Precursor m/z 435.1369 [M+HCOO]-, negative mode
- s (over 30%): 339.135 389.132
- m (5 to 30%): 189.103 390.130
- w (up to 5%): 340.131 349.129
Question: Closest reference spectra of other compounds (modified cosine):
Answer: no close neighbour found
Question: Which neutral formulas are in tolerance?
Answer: C20H20F2N2O4 (-1.1 ppm), C18H17F3N6O (-7.4 ppm), C13H23FN8OS2 (-8.5 ppm), C19H15FN8O (+8.7 ppm), C20H29Cl2FS (+9.2 ppm); 138 CHNOPSFCl formulas within 10 ppm
Question: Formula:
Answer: C20H20F2N2O4
Question: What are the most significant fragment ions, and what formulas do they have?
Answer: 389.132 C20H19F2N2O4-; 339.135 C19H19N2O4-; 189.103 C11H13N2O-
Question: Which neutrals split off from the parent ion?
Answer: CH2O2 (formic acid from the adduct) to 389.132
Question: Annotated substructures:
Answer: urea; benzene ring
Question: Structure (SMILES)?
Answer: c12ccccc1C(N(C)C(=O)NCc1cc3c(cc1OC(F)F)OCO3)CC2
Question: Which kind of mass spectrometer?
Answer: Bruker timsTOF Pro 2
Question: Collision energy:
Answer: 20/40/60 eV combined
Question: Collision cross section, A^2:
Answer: 200.6
